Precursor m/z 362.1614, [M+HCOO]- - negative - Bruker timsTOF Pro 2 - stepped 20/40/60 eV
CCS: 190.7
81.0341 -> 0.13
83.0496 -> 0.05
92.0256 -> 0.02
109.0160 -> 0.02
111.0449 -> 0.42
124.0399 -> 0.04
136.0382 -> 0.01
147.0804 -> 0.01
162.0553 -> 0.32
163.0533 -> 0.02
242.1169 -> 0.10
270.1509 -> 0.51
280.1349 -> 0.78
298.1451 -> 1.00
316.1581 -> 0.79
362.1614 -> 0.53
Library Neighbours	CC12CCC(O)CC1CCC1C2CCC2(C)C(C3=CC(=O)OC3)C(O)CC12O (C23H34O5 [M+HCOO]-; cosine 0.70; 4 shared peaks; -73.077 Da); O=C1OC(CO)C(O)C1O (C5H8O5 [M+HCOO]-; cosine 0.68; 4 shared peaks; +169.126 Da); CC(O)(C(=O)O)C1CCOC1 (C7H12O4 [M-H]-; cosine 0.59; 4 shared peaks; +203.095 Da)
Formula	C18H23NO4
Fragments	316.1581 C18H22NO4-; 298.1451 C18H20NO3-; 280.1349 C18H18NO2-
Smiles	c1ccccc1C1(C)CC(NC(=O)C2=CC(O)C(O)C(O)C2)C1
